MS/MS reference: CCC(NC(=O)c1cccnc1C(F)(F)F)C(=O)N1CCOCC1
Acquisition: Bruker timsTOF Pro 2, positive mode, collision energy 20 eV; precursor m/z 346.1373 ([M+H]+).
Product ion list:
> 30 %: 231.075 [C10H10F3N2O+],88.076 [C4H10NO+]
5–30 %: 259.070 [C11H10F3N2O2+],174.017 [C7H3F3NO+]
≤ 5 %: 232.083
Ion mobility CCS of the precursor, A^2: 171.1
